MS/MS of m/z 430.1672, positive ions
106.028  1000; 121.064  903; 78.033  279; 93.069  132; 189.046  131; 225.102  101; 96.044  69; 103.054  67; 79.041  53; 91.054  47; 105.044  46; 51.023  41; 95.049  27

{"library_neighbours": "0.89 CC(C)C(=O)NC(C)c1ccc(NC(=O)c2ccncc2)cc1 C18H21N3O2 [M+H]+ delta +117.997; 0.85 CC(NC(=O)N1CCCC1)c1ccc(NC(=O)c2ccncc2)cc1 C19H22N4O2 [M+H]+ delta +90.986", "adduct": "[M+H]+", "formula": "C24H20FN5O2", "fragments": "189.046 C10H6FN2O+, 106.028 C6H4NO+, 78.033 C5H4N+", "rdbe": "17", "smiles": "CC(NC(=O)c1cn[nH]c1-c1ccccc1F)c1ccc(NC(=O)c2ccncc2)cc1", "instrument": "Orbitrap ID-X", "collision_energy": "NCE 60%"}
